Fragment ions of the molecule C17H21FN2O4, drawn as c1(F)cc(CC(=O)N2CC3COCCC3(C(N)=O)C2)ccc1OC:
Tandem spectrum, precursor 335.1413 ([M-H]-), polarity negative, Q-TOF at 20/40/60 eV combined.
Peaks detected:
169.098:100 335.141:74 165.036:27 150.012:14 98.061:5 124.034:5 126.056:4
Collision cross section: 183.0
